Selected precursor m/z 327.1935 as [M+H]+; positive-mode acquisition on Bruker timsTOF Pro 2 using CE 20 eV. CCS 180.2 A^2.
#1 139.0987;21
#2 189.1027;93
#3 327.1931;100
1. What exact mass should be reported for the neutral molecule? 326.1855
2. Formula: C17H22N6O
3. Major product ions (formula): 189.1027 C11H13N2O+, 139.0987 C6H11N4+
4. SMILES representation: Cc1nnc(NC(=O)C2CN(c3ccccn3)CC2C)n1C1CC1
